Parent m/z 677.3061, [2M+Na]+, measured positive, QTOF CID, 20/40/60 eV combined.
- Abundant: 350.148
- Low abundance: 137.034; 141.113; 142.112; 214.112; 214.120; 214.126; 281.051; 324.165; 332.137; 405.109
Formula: C18H21N3O3. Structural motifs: amide; alcohol; benzene ring; pyrrolidine. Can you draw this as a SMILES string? NC(=O)c1c[nH]c(C(=O)N2CCCC2(CO)Cc2ccccc2)c1.
